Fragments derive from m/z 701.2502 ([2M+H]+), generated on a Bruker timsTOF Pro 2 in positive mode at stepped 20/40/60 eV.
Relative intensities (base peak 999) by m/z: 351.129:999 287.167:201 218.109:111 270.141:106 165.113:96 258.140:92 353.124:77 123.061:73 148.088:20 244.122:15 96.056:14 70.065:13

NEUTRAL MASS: 350.1213
FORMULA: C16H19FN4O2S
SMILES: c1(NS(=O)(=O)Cc2ccc(C)cc2F)ccc(C2CCCN2)nn1
NAME: 1-(2-fluoro-4-methylphenyl)-N-[6-(pyrrolidin-2-yl)pyridazin-3-yl]methanesulfonamide
